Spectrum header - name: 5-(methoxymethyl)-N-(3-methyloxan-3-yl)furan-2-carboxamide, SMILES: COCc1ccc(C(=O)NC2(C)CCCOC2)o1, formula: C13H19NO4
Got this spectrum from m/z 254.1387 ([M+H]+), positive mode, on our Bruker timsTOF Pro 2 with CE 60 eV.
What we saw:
msms = [(68.026, 4, "C4H4O+"), (77.039, 6), (78.034, 4, "C5H4N+"), (79.019, 100, "C5H3O+"), (79.055, 6, "C6H7+"), (81.034, 32, "C5H5O+"), (81.071, 5, "C6H9+"), (83.049, 4, "C5H7O+"), (95.013, 7, "C5H3O2+"), (96.045, 60, "C5H6NO+"), (99.082, 4, "C6H11O+"), (106.030, 4, "C6H4NO+"), (108.022, 14, "C6H4O2+"), (111.045, 46, "C6H7O2+"), (124.040, 38, "C6H6NO2+"), (139.039, 11, "C7H7O3+")]
CCS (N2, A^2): 157.6
